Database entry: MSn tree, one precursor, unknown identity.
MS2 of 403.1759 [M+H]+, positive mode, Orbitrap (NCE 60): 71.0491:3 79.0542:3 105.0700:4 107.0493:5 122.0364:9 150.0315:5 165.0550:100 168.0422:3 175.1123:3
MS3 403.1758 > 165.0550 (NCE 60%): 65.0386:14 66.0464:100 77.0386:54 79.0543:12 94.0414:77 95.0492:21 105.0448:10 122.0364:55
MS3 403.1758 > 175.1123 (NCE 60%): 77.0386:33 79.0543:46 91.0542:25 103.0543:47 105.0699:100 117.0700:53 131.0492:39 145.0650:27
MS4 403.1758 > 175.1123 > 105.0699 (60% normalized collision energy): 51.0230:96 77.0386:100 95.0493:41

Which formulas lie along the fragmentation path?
C22H27O7+ -(C13H18O4)-> C9H9O3+
C22H27O7+ -(C10H12O6)-> C12H15O+ -(C4H6O)-> C8H9+
Provide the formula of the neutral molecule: C22H26O7
Proposed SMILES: O(C(=O)c1c(C)cc(OC)cc1O)C1CC2=C(COC(CCC)=C2)C(=O)C1(C)O
